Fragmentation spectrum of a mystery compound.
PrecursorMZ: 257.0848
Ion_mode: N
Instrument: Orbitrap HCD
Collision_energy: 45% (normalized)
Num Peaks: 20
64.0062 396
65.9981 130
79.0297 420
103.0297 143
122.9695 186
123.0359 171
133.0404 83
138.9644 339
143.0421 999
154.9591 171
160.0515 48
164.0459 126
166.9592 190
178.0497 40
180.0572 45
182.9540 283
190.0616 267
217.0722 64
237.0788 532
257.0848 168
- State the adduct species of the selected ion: [M-H]-
- Identify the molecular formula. C10H12F2N4O2
- Best-matching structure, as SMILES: Cn1c(NCC(C)(F)F)c(C#N)c(=O)n(C)c1=O
